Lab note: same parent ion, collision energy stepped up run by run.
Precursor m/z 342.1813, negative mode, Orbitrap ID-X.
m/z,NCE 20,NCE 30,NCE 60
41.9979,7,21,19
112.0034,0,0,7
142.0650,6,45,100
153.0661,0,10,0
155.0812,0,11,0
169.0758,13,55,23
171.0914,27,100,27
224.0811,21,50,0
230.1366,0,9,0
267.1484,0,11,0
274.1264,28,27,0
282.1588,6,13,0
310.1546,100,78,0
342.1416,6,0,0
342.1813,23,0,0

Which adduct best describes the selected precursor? [M-H]-. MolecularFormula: C19H25N3O3. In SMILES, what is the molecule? O=C(OC)C(CC(C)C)NC(=O)N1CCc2c([nH]c3ccccc23)C1.
